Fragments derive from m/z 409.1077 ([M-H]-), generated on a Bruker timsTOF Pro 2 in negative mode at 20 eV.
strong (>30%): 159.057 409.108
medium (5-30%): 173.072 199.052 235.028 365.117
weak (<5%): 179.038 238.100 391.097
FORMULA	C21H19ClN4O3
FRAGMENTS	365.117 C20H18ClN4O-; 235.028 C11H8ClN2O2-; 199.052 C11H7N2O2-; 173.072 C10H9N2O-; 159.057 C9H7N2O-
GROUPS	amide; lactam; benzene ring; pyrimidine; aryl chloride
SMILES	Cc1nc2ccccc2c(=O)n1CC(=O)NC1CCN(c2ccc(Cl)cc2)C1=O
